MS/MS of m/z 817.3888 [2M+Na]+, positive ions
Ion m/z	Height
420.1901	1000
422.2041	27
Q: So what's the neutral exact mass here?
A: 397.2002
Q: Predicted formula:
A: C22H27N3O4
Q: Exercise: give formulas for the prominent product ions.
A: 420.1901 C22H27N3NaO4+
Q: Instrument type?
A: Bruker timsTOF Pro 2
Q: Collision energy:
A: 20 eV
Q: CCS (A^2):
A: 289.2
